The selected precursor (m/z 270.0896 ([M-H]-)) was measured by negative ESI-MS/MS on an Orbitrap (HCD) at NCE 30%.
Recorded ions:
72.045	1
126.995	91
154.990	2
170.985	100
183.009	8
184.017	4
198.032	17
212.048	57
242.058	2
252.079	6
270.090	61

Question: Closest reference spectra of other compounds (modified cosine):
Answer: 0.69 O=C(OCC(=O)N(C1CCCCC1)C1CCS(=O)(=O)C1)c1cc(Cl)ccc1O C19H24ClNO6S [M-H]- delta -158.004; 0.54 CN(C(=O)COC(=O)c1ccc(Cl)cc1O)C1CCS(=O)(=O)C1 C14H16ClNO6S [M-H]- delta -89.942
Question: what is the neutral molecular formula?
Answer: C13H18ClNO3
Question: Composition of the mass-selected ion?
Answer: C13H17ClNO3-
Question: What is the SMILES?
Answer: CCN(CC(C)(C)O)C(=O)c1cc(Cl)ccc1O
